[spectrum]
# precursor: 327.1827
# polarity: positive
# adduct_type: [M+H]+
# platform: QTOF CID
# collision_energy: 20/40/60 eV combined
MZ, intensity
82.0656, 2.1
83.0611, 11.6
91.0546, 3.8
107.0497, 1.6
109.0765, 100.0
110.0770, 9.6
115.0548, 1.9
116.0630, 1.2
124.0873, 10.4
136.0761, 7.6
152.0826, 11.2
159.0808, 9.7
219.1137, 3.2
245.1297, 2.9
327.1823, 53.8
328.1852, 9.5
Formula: C18H22N4O2
Smiles: C#CCOc1cccc(C(C)NC(=O)NC(C)c2cnn(C)c2)c1
